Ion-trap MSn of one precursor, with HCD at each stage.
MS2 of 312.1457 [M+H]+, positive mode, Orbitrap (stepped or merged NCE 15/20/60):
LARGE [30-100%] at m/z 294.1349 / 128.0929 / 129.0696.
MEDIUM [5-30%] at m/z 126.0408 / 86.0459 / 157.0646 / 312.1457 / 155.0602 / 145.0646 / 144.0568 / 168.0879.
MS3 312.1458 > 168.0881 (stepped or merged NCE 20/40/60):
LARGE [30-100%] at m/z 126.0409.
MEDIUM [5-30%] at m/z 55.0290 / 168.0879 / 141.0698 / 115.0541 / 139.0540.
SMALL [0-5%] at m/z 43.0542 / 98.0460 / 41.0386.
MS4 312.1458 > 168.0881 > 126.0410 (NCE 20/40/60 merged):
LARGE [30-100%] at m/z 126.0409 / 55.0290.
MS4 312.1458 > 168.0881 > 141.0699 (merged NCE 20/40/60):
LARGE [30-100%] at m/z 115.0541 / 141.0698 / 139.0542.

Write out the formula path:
C16H18N5O2+ -(C10H8O)-> C6H10N5O+ -(C3H6)-> C3H4N5O+
1. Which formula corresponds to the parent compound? C16H17N5O2
2. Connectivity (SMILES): CCCn1nnc(NC(=O)COc2ccc3ccccc3c2)n1
